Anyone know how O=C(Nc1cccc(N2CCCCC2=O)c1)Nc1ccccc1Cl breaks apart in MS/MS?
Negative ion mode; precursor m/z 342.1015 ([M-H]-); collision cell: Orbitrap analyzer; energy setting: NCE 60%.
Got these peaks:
{90.0342, 200}
{126.0108, 999}
{133.0763, 276}
{189.1023, 289}
